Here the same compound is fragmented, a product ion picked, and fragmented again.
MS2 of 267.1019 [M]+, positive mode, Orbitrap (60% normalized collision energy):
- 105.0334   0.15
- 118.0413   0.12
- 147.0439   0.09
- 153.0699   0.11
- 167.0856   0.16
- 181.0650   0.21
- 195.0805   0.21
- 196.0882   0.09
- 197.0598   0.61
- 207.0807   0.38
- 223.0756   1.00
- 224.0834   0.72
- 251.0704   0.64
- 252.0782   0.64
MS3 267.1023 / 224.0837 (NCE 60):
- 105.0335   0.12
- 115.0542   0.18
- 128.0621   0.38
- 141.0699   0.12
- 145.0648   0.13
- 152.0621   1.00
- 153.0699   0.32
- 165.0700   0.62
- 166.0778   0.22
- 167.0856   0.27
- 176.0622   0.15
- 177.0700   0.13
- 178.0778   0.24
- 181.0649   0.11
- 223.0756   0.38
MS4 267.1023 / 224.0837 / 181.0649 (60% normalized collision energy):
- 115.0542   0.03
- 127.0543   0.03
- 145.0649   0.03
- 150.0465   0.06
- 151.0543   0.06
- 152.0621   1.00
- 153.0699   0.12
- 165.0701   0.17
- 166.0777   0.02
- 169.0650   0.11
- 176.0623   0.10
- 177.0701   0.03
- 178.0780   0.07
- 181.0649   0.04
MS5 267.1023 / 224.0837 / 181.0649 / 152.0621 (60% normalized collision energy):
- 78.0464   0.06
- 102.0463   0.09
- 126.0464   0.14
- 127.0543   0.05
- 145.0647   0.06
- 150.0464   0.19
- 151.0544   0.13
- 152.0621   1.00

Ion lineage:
C17H15O3+, minus C2H3O gives C15H12O2+, minus C2H3O gives C13H9O+, minus CHO gives C12H8+
FORMULA	C17H15O3+
CLASS	Phenylpropanoids and polyketides > Flavonoids > O-methylated flavonoids
SMILES	c1cc(-c2ccccc2)[o+]c2cc(O)c(C)c(OC)c12
NAME	Dracorhodin
MAIN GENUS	Calamus
